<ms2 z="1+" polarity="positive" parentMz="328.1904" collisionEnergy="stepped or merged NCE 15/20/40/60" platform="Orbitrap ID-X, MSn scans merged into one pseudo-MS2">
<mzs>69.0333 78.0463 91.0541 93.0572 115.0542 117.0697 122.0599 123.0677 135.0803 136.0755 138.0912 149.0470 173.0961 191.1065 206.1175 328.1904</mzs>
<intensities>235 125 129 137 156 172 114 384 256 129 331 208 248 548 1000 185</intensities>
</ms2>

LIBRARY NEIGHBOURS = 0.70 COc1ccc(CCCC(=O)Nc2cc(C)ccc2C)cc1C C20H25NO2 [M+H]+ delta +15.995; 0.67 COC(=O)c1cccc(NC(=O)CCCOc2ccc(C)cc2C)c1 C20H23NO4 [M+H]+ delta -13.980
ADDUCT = [M+H]+
NEUTRAL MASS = 327.1834
CANDIDATE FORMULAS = C10H23F2N7O3 (+0.2 ppm), C20H25NO3 (-1.0 ppm), C11H27FN5O3P (-1.3 ppm); 15 CHNOPSFCl formulas within 5 ppm
FORMULA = C20H25NO3
SMILES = CCc1ccc(OCCCC(=O)Nc2cc(C)ccc2OC)cc1
